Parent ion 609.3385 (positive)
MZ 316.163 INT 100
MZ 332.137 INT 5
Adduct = [2M+Na]+
Formula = C15H23N3O3
Rdbe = 6
Instrument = Bruker timsTOF Pro 2
Collision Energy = 40 eV
Ccs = 242.5
